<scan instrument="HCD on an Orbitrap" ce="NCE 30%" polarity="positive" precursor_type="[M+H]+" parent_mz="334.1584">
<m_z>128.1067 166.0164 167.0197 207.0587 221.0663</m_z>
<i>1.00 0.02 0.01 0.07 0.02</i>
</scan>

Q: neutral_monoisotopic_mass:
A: 333.1511
Q: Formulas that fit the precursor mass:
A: C17H23N3O2S (+0.1 ppm), C16H25ClFNO3 (+1.3 ppm), C12H26F2NO5P (-1.6 ppm), C25H19N (-1.9 ppm), C14H27ClF3NS (+1.9 ppm); 25 CHNOPSFCl formulas within 5 ppm
Q: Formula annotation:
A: C17H23N3O2S
Q: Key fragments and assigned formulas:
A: 207.0587 C10H11N2OS+, 128.1067 C7H14NO+
Q: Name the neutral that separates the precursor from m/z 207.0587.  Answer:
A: C7H13NO
Q: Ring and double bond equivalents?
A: 8
Q: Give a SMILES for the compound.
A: n1cc(-c2ccc(OC)cc2)[nH]c1SCCNC(=O)C(C)(C)C
